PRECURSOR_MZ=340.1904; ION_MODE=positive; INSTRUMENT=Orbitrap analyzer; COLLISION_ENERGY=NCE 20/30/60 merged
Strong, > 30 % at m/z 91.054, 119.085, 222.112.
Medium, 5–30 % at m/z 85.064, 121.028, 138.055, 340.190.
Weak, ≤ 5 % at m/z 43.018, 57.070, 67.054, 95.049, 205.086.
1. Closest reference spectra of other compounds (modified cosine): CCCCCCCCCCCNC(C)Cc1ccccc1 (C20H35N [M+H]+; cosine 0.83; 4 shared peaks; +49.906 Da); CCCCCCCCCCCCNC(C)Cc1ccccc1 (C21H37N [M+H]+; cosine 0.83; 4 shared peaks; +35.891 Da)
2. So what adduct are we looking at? [M+H]+
3. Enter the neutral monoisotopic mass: 339.1834
4. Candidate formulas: C11H23F2N7O3 (+0.2 ppm), C21H25NO3 (-0.9 ppm), C15H26N5O2P (+2.1 ppm), C16H25F4NO2 (+2.9 ppm), C14H25N7OS (-3.0 ppm); 17 CHNOPSFCl formulas within 5 ppm
5. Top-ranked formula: C21H25NO3
6. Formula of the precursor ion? C21H26NO3+
7. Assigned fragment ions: 222.112 C12H16NO3+, 119.085 C9H11+, 91.054 C7H7+
8. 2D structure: CCC(NC(=O)c1ccc(OCC2CCCO2)cc1)c1ccccc1
